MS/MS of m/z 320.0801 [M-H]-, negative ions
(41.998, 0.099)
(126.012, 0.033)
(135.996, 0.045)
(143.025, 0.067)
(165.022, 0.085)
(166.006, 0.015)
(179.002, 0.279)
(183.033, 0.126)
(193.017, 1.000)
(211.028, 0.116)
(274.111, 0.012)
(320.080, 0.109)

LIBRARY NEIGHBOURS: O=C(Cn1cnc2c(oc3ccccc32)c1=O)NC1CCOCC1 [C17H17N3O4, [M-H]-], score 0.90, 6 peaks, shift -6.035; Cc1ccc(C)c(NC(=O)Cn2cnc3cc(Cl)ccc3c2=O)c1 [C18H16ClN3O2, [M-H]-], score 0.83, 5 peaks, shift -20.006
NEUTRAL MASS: 321.0880
CANDIDATE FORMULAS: C15H16ClN3O3 (-2.0 ppm), C10H16ClF4N3O2 (+2.1 ppm), C14H13F2N5S (+4.4 ppm); 34 CHNOPSFCl formulas within 5 ppm
FORMULA: C15H16ClN3O3
PRECURSOR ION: C15H15ClN3O3-
FRAGMENTS: 193.017 C9H6ClN2O-, 179.002 C8H4ClN2O-, 165.022 C8H6ClN2-, 143.025 C8H3N2O-, 41.998 CNO-
GROUPS: amide, benzene ring, pyrimidine, aryl chloride
SMILES: O=C(Cn1cnc2cc(Cl)ccc2c1=O)NCC1CCCO1
INSTRUMENT: Orbitrap ID-X, MSn scans merged into one pseudo-MS2
COLLISION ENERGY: NCE 20/30/40/60 merged
